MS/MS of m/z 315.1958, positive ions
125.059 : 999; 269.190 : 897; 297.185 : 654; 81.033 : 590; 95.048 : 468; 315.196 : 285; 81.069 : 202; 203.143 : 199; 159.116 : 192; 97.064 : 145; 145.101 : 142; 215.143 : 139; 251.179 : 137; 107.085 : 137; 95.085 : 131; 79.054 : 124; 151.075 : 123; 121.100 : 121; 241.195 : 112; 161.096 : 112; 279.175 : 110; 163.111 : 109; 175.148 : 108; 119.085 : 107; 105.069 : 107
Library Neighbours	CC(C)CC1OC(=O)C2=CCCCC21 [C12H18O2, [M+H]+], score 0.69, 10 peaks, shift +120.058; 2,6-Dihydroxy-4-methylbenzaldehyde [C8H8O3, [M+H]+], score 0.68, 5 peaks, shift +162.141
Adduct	[M+H-H2O]+
Formula	C20H28O4
Smiles	CC1CC(O)C2(C)C(C(=O)O)=CCCC2C1(C)CCc1ccoc1
Name	5-[2-(FURAN-3-YL)ETHYL]-8-HYDROXY-5,6,8A-TRIMETHYL-3,4,4A,6,7,8-HEXAHYDRONAPHTHALENE-1-CARBOXYLIC ACID
Instrument	Orbitrap ID-X
Collision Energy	NCE 30%
